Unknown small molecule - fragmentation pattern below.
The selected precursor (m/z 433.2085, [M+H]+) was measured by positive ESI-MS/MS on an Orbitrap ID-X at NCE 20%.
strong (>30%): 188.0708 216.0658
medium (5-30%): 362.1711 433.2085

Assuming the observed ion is [M+H]+, M is 433.2085 - 1.0073 = 432.2012 Da.
There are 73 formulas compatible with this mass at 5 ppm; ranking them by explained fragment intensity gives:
C13H30ClFN8O5 +0.1 ppm, 100%
C12H30FN8O6P +0.5 ppm, 100%
C21H28N4O6 +0.8 ppm, 100%
C15H29FN10S2 +2.3 ppm, 100%
C16H35Cl2FN6S +1.7 ppm, 77%
Tie-break: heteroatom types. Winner C21H28N4O6 (+0.8 ppm, RDBE 10); runner-up C15H29FN10S2 needs more element kinds.
Fragment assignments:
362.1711 C18H24N3O5+, loss of C3H5NO
216.0658 C12H10NO3+, loss of C9H19N3O3
188.0708 C11H10NO2+, loss of C10H19N3O4
The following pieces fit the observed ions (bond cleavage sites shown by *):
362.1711 *NC(CCCCNC(=O)Cc1c(C)c2ccc(N)cc2oc1=O)C(=O)O
216.0658 *C(=O)Cc1c(C)c2ccc(N)cc2oc1=O
188.0708 *Cc1c(C)c2ccc(N)cc2oc1=O
Best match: D-Ala-Lys-AMCA (C21H28N4O6), SMILES Cc1c(CC(=O)NCCCCC(NC(=O)C(C)N)C(=O)O)c(=O)oc2cc(N)ccc12
